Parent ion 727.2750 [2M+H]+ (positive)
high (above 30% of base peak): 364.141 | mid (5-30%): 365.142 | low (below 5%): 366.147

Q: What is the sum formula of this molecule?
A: C19H17N5O3
Q: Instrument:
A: Bruker timsTOF Pro 2
Q: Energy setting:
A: 40 eV
Q: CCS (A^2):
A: 256.6
